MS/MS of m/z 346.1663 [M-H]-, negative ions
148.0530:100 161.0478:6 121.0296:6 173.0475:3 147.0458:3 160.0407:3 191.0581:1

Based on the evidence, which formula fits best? C19H25NO5. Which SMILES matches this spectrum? O1CC(C(=O)NCC2(C(=O)O)CCCCC2)Cc2cc(OC)ccc21. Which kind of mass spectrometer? Bruker timsTOF Pro 2. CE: 60 eV. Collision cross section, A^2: 195.7.
